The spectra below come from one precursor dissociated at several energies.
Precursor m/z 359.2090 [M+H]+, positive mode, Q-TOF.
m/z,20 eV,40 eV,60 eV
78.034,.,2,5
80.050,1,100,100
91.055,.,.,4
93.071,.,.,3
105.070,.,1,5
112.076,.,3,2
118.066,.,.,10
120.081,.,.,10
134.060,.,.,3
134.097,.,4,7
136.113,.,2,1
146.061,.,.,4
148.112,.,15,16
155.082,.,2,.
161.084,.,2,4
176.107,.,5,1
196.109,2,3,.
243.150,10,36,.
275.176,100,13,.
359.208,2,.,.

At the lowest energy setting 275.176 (C16H23N2O2+) is the base peak; at the highest, 80.050 (C5H6N+) is.
Question: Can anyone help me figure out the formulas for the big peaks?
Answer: 275.176 C16H23N2O2+; 243.150 C15H19N2O+; 148.112 C10H14N+; 120.081 C8H10N+; 80.050 C5H6N+
Question: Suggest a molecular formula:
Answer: C19H26N4O3
Question: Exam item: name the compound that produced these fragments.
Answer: N-ethyl-2-[(2R,4S)-4-methoxy-2-(3-methyl-1,2,4-oxadiazol-5-yl)pyrrolidin-1-yl]-N-(2-methylphenyl)acetamide
Question: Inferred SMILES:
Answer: CCN(C(=O)CN1CC(OC)CC1c1nc(C)no1)c1ccccc1C
